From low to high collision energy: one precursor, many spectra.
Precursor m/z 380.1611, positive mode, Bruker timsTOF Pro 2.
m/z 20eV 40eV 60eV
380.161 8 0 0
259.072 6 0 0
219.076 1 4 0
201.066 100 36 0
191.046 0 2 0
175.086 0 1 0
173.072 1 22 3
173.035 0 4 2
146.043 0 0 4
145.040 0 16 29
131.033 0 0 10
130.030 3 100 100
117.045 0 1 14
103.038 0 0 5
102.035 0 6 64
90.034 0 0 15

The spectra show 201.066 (C11H9N2O2+) as the strongest signal at low energy, with 130.030 (C8H4NO+) taking its place at high energy.
ADDUCT	[M+H]+
FORMULA	C21H21N3O4
SMILES	CCc1ccccc1NC(=O)COC(=O)c1nn(CC)c(=O)c2ccccc12
